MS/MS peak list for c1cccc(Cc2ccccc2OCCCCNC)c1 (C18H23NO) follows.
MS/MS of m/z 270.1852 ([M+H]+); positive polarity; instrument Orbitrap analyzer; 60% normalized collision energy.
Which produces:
Abundant (30-100%)	44.049 [C2H6N+], 86.096 [C5H12N+], 91.054 [C7H7+]
Less abundant (5-30%)	55.054 [C4H7+], 107.049 [C7H7O+]
Low abundance (0-5%)	58.065 [C3H8N+], 165.070 [C13H9+]
